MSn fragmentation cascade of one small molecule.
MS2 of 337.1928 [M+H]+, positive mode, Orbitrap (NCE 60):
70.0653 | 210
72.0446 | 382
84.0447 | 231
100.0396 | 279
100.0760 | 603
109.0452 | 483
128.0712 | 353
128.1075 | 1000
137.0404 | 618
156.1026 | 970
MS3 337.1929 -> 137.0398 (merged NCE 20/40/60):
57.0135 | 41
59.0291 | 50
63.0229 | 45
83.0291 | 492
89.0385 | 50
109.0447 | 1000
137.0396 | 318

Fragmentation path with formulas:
C18H26FN2O3+ -(C10H20N2O2)-> C8H6FO+
Which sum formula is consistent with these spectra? C18H25FN2O3. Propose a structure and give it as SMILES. CCN(CC)C(=O)CCC(=O)N1CCC(Oc2cccc(F)c2)C1.
